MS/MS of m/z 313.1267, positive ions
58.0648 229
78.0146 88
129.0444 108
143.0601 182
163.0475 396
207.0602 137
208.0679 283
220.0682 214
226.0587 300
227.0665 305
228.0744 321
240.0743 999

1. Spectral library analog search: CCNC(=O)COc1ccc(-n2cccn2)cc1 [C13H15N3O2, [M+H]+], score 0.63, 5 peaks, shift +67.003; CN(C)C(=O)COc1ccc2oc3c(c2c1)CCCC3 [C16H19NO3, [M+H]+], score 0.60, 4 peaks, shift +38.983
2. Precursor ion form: [M+H]+
3. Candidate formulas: C12H20N6S2 (+1.1 ppm), C14H15F3N4O (-1.2 ppm), C10H21ClN4O5 (-2.0 ppm), C13H22F2O4S (-4.0 ppm), C15H20O7 (-4.7 ppm); 23 CHNOPSFCl formulas within 5 ppm
4. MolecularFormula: C14H15F3N4O
5. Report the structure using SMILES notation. N(CC)C(=O)CN(C)c1nc(C(F)(F)F)nc2ccccc12
6. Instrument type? Orbitrap ID-X
7. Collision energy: 60% (normalized)
